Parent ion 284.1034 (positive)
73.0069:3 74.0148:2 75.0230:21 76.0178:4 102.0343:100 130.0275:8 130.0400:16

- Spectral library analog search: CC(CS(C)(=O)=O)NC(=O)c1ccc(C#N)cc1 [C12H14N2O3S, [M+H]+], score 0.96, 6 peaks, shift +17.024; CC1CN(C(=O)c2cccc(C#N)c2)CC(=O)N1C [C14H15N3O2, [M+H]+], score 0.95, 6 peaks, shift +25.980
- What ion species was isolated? [M+H]+
- Neutral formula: C15H13N3O3
- Peak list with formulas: 130.0275 C8H4NO+; 102.0343 C7H4N+; 76.0178 C5H2N+; 75.0230 C6H3+
- IHD? 11
- What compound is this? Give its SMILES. N#Cc1ccc(C(=O)N(C2CC2)C2CC(=O)NC2=O)cc1
- MS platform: Bruker timsTOF Pro 2
- Collision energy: 60 eV
- Collision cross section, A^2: 165.2
